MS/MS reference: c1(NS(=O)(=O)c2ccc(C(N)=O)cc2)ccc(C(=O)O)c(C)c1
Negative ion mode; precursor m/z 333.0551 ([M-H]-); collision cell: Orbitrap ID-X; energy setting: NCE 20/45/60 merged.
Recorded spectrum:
333.0545/1.00;289.0649/0.11;246.0587/0.06;225.1026/0.51;207.0920/0.17;205.0763/0.03;182.0968/0.42;180.0812/0.06;136.0398/0.03;106.0657/0.18;105.0578/0.12;93.0340/0.06;41.9981/0.05
